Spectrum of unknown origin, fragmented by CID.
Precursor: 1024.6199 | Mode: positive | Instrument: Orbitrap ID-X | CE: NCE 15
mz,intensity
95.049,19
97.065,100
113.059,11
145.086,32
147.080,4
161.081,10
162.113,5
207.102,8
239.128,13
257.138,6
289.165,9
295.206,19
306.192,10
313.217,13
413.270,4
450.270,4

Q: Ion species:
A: [M+NH4]+
Q: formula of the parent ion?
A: C54H90NO17+
Q: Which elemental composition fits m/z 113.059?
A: C6H9O2+
Q: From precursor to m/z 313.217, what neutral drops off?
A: C33H61NO15
Q: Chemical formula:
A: C54H86O17
Q: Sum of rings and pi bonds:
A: 12
Q: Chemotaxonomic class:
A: Steroidal glycosides
Q: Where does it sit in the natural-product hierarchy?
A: Terpenoids / Steroids / Pregnane steroids
Q: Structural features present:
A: ester, ketone, alcohol, methoxy, steroid-type tetracycle
Q: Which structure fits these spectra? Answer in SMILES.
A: C(C)(=CC)C(=O)OC1CC2C(CC=C3CC(OC4CC(OC)C(OC5CC(OC)C(OC6CC(OC)C(OC7CC(OC)C(O)C(C)O7)C(C)O6)C(C)O5)C(C)O4)CCC32C)C2(O)CCC(C(C)=O)C12C
Q: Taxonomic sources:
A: Hoodia gordonii
